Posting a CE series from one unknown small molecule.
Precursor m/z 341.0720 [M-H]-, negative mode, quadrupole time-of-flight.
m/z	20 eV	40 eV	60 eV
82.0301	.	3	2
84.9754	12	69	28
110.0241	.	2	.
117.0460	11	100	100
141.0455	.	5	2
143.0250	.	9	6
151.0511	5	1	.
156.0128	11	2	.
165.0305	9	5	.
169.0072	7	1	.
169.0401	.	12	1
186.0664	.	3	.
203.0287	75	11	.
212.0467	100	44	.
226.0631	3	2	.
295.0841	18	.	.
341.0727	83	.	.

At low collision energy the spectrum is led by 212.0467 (C11H6N3O2-); at high energy, 117.0460 (C7H5N2-) takes over.
FORMULA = C16H14N4O3S
SMILES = Cc1cc(C(=O)N2CSCC2C(=O)Nc2ccc(C#N)cc2)on1
NAME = N-(4-cyanophenyl)-3-(3-methyl-1,2-oxazole-5-carbonyl)-1,3-thiazolidine-4-carboxamide
